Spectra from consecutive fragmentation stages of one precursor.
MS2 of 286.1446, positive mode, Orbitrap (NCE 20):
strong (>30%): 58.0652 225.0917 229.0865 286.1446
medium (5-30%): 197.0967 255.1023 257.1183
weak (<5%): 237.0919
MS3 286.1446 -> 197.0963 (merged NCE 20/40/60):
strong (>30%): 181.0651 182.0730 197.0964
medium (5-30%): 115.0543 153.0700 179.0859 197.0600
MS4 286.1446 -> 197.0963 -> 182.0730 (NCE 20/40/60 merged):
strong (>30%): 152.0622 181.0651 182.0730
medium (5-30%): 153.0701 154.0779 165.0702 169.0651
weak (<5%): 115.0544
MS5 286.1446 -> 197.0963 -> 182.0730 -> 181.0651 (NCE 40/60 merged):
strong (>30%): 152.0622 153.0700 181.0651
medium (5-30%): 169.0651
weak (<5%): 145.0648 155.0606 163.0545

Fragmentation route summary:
C17H20NO3+ -(C3H7NO2)-> C14H13O+ -(CH3)-> C13H10O+ -(H)-> C13H9O+
1. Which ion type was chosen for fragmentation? [M+H]+
2. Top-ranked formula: C17H19NO3
3. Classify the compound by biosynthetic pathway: Alkaloids / Tyrosine alkaloids
4. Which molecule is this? Galanthaminone
5. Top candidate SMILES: COc1ccc2c3c1OC1CC(=O)C=CC31CCN(C)C2
